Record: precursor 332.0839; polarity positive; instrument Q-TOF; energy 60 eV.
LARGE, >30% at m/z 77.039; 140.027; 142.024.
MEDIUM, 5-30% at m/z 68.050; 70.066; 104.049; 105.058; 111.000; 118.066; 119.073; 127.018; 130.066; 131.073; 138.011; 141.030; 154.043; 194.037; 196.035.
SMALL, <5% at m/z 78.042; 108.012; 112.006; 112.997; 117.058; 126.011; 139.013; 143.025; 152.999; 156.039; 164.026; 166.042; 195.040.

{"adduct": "[M+H]+", "precursor_ion": "C13H19ClN3O3S+", "diagnostic_ions": "77.039 = phenyl; 70.066 = pyrrolinium (proline/pyrrolidine immonium)", "formula": "C13H18ClN3O3S", "rdbe": "6", "groups": "lactam; sulfonamide; benzene ring; aryl chloride", "smiles": "CN(C)S(=O)(=O)N(C)C1CCN(c2ccccc2Cl)C1=O"}
